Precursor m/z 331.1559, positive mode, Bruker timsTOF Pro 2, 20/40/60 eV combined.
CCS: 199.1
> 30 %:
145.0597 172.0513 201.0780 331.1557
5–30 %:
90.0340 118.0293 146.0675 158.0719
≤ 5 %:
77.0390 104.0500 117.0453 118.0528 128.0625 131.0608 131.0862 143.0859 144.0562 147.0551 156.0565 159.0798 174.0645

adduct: [M+H]+
formula: C20H18N4O
smiles: O=C(c1ccc(-n2cncn2)cc1)N1CC=C(c2ccccc2)CC1
name: 4-phenyl-1-[4-(1H-1,2,4-triazol-1-yl)benzoyl]-1,2,3,6-tetrahydropyridine
